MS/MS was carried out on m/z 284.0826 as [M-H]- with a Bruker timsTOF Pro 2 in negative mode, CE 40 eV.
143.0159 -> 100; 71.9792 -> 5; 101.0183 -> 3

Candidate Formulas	C10H21ClNO4P (+0.7 ppm), C10H15N5O3S (+1.1 ppm), C10H18ClF2N3S (+7.3 ppm); 32 CHNOPSFCl formulas within 10 ppm
Formula	C10H15N5O3S
Smiles	CCn1c(SC(C)C(=O)N2CCNC2=O)n[nH]c1=O
